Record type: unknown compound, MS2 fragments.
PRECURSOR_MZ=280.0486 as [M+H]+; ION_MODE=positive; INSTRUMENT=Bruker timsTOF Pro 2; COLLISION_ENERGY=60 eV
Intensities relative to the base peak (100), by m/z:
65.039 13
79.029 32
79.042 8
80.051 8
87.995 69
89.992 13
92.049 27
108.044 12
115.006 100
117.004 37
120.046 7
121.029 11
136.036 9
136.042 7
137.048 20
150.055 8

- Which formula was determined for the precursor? C12H11ClN3O3+
- Neutral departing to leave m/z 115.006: C8H7NO3
- Assigned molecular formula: C12H10ClN3O3
- IHD? 9
- Identify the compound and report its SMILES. O=C(Cn1cc(Cl)cn1)Nc1ccc2c(c1)OCO2
